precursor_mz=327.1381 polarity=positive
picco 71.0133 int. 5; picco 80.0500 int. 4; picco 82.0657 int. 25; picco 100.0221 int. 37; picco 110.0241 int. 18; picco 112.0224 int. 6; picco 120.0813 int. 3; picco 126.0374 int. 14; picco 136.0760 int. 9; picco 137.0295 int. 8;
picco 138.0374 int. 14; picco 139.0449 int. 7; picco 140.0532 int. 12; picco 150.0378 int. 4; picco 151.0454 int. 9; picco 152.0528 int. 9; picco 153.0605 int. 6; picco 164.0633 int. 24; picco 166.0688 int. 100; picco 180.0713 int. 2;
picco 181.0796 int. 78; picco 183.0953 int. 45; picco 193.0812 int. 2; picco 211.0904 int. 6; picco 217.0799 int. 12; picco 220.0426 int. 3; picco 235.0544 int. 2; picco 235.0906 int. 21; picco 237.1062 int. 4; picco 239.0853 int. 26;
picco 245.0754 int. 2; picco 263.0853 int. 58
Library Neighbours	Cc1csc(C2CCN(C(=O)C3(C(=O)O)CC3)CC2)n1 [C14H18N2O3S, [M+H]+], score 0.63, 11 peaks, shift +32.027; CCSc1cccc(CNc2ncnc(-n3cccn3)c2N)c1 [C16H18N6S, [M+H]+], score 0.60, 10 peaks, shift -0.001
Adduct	[M+H]+
Formula	C15H22N2O4S
Smiles	CCOC(=O)CC(O)C(=O)N1CCC(c2nc(C)cs2)CC1
Name	ethyl 3-hydroxy-4-[4-(4-methyl-1,3-thiazol-2-yl)piperidin-1-yl]-4-oxobutanoate
Instrument	Bruker timsTOF Pro 2
Collision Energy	40 eV
Ccs	171.9
